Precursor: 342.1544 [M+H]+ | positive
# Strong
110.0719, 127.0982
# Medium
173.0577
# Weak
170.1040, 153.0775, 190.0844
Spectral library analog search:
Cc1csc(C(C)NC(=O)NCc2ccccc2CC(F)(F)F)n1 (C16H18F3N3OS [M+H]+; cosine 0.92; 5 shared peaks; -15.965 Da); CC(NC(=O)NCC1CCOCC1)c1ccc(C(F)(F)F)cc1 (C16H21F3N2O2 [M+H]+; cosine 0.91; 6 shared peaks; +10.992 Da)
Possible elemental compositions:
C17H22ClF2N3 (+0.3 ppm), C15H18F3N5O (+2.3 ppm), C14H23ClF3N3O (-3.1 ppm); 42 CHNOPSFCl formulas within 10 ppm
What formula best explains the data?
C15H18F3N5O
Structure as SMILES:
CCn1ncc(CNC(=O)NC(C)c2ccccc2C(F)(F)F)n1
Library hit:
3-[(2-ethyl-2H-1,2,3-triazol-4-yl)methyl]-1-{1-[2-(trifluoromethyl)phenyl]ethyl}urea
Instrument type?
Bruker timsTOF Pro 2
Energy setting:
20 eV
Collision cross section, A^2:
173.7
